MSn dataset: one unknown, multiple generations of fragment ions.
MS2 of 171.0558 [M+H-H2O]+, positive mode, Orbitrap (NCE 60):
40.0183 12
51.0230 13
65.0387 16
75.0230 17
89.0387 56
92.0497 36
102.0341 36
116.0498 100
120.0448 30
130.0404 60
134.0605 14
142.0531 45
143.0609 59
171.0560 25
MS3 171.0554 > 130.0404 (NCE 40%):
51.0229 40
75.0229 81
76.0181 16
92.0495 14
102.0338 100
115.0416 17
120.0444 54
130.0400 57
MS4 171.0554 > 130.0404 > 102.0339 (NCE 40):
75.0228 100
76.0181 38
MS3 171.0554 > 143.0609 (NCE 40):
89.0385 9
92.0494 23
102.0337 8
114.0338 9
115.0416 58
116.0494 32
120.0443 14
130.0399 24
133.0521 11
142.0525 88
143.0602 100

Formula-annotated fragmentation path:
C10H7N2O+ -(CHN2)-> C9H6O+
C10H7N2O+ -(CO)-> C9H7N2+
formula	C10H8N2O2
smiles	c1c[nH]c(-c2ccccc2C(=O)O)n1
name	2-(1H-imidazol-2-yl)benzoic acid
